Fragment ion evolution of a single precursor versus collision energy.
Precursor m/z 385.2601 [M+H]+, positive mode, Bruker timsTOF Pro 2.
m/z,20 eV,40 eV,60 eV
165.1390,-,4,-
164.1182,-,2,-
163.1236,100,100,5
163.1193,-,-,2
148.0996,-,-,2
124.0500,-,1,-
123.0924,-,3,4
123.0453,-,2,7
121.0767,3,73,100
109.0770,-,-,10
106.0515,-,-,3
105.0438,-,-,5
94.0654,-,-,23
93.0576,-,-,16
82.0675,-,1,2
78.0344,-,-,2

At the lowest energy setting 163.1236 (C10H15N2+) is the base peak; at the highest, 121.0767 (C7H9N2+) is.
Q: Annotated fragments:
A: 163.1236 C10H15N2+; 121.0767 C7H9N2+; 109.0770 C6H9N2+; 94.0654 C6H8N+; 93.0576 C6H7N+
Q: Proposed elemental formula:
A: C22H32N4O2
Q: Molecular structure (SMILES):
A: Cc1cc(C(=O)NC2CCN(Cc3ccc(N(C)C(C)C)nc3)CC2)c(C)o1
